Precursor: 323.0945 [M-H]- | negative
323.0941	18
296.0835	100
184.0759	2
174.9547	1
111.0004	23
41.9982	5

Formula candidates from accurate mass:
C13H18F2O7 (-0.9 ppm), C11H21ClN4O3S (-1.6 ppm), C16H17FO6 (+2.7 ppm), C19H17ClN2O (-3.6 ppm); 36 CHNOPSFCl formulas within 5 ppm
Determine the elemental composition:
C19H17ClN2O
Report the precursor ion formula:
C19H16ClN2O-
Identify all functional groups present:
amide, nitrile, benzene ring, aryl chloride
Identified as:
4-chloro-N-[4-(1-cyanocyclopentyl)phenyl]benzamide
Suggested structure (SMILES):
N#CC1(c2ccc(NC(=O)c3ccc(Cl)cc3)cc2)CCCC1
MS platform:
Orbitrap ID-X, MSn scans merged into one pseudo-MS2
CE:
merged NCE 20/30/40/60
